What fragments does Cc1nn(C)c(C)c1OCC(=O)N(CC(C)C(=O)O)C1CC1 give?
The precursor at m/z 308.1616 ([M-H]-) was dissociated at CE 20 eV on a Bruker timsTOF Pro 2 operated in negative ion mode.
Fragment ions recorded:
data <- data.frame(mz = c(98.062, 125.072, 142.087, 164.120, 222.125, 308.162),
  intensity = c(47, 181, 261, 111, 1000, 186))
